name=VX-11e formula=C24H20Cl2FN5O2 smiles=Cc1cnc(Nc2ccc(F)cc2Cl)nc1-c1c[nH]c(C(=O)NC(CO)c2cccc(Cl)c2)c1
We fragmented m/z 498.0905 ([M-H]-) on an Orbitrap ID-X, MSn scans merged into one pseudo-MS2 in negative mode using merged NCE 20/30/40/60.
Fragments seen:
strong (>30%): 480.078 [C24H17Cl2FN5O-] 468.078 [C23H17Cl2FN5O-] 265.089 498.089 [C24H19Cl2FN5O2-] 168.997
medium (5-30%): 250.066 238.078 432.102 [C23H16ClFN5O-] 301.065
weak (<5%): 236.062
